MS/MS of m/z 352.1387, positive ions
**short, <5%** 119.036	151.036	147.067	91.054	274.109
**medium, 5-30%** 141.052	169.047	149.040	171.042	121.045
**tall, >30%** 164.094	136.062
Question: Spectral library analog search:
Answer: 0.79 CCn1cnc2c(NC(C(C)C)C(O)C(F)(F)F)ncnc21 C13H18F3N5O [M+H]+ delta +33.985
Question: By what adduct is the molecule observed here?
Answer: [M+H]+
Question: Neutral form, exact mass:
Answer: 351.1307
Question: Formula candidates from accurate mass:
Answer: C17H21NO7 (-1.1 ppm), C16H16F3N5O (+2.1 ppm), C16H24F3NS2 (+3.4 ppm), C11H19F2N7O2S (+7.2 ppm), C13H25N3O4S2 (+7.9 ppm); 64 CHNOPSFCl formulas within 10 ppm
Question: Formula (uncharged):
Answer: C16H16F3N5O
Question: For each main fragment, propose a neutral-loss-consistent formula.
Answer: 171.042 C9H6F3+, 169.047 C9H7F2O+, 149.040 C9H6FO+, 141.052 C8H7F2+, 119.036 C5H3N4+
Question: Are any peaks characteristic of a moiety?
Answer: 91.054 = benzyl/tropylium
Question: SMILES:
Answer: CCn1cnc2c(NC(CO)c3cccc(C(F)(F)F)c3)ncnc21
Question: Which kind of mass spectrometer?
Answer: Bruker timsTOF Pro 2
Question: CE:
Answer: 40 eV
Question: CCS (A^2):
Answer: 181.0
